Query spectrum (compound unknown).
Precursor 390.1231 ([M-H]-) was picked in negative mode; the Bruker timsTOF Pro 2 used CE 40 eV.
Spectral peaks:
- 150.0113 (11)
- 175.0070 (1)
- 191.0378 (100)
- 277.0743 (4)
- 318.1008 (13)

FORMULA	C19H22ClN3O4
SMILES	Cc1nn(-c2ccc(Cl)cc2)cc1C(=O)N(CCC(=O)O)C1CCOCC1
NAME	3-{1-[1-(4-chlorophenyl)-3-methyl-1H-pyrazol-4-yl]-N-(oxan-4-yl)formamido}propanoic acid
